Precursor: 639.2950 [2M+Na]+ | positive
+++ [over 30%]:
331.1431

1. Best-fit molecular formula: C19H20N2O2
2. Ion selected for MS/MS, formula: C38H40N4NaO4+
3. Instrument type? Bruker timsTOF Pro 2
4. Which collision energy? 20/40/60 eV combined
5. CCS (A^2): 255.7
